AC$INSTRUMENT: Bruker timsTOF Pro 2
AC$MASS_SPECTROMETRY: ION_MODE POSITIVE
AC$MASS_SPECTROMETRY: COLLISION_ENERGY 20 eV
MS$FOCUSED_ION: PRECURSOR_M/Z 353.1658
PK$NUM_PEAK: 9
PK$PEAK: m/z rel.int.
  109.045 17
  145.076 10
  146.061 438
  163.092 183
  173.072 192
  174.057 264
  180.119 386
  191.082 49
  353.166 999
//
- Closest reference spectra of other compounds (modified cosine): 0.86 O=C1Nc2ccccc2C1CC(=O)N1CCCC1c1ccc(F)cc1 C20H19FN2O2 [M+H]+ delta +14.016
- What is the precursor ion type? [M+H]+
- Elemental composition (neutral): C21H21FN2O2
- Which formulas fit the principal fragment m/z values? 191.082 C10H11N2O2+; 180.119 C11H15FN+; 174.057 C10H8NO2+; 163.092 C11H12F+; 146.061 C9H8NO+
- Which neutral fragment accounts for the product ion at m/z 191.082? C11H11F
- Report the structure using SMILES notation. O=C(CC1C(=O)Nc2ccccc21)NC1CCC(c2cccc(F)c2)C1
